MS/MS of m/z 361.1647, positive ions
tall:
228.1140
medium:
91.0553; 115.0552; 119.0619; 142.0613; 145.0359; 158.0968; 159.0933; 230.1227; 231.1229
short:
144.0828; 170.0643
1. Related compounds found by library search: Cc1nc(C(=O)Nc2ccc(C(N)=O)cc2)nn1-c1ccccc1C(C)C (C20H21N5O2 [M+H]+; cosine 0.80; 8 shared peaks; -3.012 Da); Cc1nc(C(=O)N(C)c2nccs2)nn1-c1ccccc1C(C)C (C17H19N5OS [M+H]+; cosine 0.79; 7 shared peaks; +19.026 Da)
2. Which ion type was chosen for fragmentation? [M+H-CH3OH]+
3. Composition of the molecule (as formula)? C22H24N4O3
4. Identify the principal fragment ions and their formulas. 228.1140 C13H14N3O+; 91.0553 C7H7+
5. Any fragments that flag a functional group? 91.0553 = benzyl/tropylium
6. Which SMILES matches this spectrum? O(C)C(=O)Cc1ccccc1NC(=O)c1nc(C)n(-c2ccccc2C(C)C)n1
7. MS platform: Bruker timsTOF Pro 2
8. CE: 40 eV
